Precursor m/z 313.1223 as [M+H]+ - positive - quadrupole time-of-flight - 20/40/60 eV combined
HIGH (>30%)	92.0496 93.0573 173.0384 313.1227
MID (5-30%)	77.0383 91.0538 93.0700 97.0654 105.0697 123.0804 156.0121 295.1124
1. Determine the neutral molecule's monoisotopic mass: 312.1144
2. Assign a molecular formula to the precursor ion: C14H21N2O4S+
3. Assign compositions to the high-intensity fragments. 295.1124 C14H19N2O3S+; 156.0121 C6H6NO2S+; 123.0804 C8H11O+; 93.0700 C7H9+; 93.0573 C6H7N+; 92.0496 C6H6N+; 91.0538 C7H7+; 77.0383 C6H5+
4. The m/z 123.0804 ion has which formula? C8H11O+
5. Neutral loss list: H2O (water) to 295.1124
6. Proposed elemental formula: C14H20N2O4S
7. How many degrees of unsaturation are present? 6
8. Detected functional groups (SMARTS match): alcohol; sulfonamide; pyridine
9. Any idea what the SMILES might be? Cc1ccc(S(=O)(=O)NC2CC(O)C23CCOCC3)cn1
